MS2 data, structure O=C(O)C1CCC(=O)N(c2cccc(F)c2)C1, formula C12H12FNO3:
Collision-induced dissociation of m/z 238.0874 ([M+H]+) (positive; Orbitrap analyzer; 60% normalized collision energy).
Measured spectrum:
55.0176, 44
95.0489, 22
96.0367, 81
97.0445, 132
113.0395, 33
122.0398, 32
124.0554, 1000
